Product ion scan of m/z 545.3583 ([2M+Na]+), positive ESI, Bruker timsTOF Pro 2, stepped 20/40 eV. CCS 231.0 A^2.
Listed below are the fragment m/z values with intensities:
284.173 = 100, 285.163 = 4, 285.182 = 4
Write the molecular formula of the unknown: C15H23N3O
Peak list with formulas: 284.173 C15H23N3NaO+
